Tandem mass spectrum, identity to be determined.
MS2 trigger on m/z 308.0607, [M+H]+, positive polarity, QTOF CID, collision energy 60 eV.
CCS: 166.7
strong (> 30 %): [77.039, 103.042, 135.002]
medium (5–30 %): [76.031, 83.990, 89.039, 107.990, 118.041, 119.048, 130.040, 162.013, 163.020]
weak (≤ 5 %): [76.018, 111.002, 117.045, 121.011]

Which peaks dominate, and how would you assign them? 162.013 C7H4N3S+, 130.040 C7H4N3+, 117.045 C7H5N2+, 77.039 C6H5+, 76.031 C6H4+
Name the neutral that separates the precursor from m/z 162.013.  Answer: C8H6N2O
Give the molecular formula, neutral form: C15H9N5OS
Report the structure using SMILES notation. c1ccc(-c2nnc(Sc3ccc4nccnc4n3)o2)cc1
